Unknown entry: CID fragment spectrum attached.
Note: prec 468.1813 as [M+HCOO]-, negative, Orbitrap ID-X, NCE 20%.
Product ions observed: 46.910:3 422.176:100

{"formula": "C20H29N3O5S", "name": "1-[(3-oxo-3,4-dihydro-2H-1,4-benzoxazin-6-yl)sulfonyl]-N,N-dipropylpiperidine-4-carboxamide", "smiles": "CCCN(CCC)C(=O)C1CCN(S(=O)(=O)c2ccc3c(c2)NC(=O)CO3)CC1"}
